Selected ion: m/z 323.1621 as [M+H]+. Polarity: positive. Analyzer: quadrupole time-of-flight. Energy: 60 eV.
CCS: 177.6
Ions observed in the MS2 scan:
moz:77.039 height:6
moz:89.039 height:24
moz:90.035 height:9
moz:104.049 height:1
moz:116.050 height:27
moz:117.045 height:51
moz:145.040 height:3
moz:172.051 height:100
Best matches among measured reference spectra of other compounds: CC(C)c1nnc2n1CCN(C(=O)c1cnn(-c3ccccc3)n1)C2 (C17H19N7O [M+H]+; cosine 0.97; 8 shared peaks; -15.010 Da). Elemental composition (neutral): C17H18N6O. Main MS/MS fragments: 172.051 C9H6N3O+, 117.045 C7H5N2+, 116.050 C8H6N+. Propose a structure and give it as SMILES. O=C(c1cnn(-c2ccccc2)n1)N1CCCC(n2cccn2)C1. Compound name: 1-(2-phenyl-2H-1,2,3-triazole-4-carbonyl)-3-(1H-pyrazol-1-yl)piperidine.
